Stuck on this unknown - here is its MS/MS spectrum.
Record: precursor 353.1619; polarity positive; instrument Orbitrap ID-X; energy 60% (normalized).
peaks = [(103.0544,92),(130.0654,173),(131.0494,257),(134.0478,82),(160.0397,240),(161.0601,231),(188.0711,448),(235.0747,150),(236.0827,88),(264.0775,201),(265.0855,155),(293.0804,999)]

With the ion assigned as [M+H]+, the free molecule has mass 353.1619 - 1.0073 = 352.1546.
Within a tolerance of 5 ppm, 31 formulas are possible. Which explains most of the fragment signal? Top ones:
C12H20N10OS +1.1 ppm, 63%
C10H22FN8O3P +2.8 ppm, 69%
C19H20N4O3 +3.1 ppm, 100%
On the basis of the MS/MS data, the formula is C19H20N4O3 (+3.1 ppm; 12 rings and double bonds).
Assign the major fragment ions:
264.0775 C15H10N3O2+, loss of C4H11NO
236.0827 C14H10N3O+, loss of C5H11NO2
188.0711 C11H10NO2+, loss of C8H11N3O
161.0601 C10H9O2+, loss of C9H12N4O
160.0397 C9H6NO2+, loss of C10H15N3O
131.0494 C9H7O+, loss of C10H14N4O2
130.0654 C9H8N+, loss of C10H13N3O3
103.0544 C8H7+, loss of C11H14N4O3
Proposed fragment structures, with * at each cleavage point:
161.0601 *c1cc2c(cc1CC(*)C)OCO2
ID: CNC(=O)N1N=C(c2ccc(N)cc2)c2cc3c(cc2CC1C)OCO3  FORMULA: C19H20N4O3
